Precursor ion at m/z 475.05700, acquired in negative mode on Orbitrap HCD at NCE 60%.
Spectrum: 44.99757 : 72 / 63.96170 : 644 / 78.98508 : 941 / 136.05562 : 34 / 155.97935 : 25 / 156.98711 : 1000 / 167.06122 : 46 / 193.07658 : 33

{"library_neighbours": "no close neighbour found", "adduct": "[M+HCOO]-", "candidate_formulas": "C18H20ClFN2O3S2 (0.0 ppm), C17H22Cl2F2O4S (+0.9 ppm), C25H16FO2PS (-1.1 ppm), C22H14F3O4P (+1.4 ppm), C19H21ClFO4PS (+4.0 ppm); 172 CHNOPSFCl formulas within 5 ppm", "formula": "C18H20ClFN2O3S2", "rdbe": "9", "smiles": "CS(=O)(=O)N(CC(=O)NCCSCc1cccc(Cl)c1)c1ccc(F)cc1"}
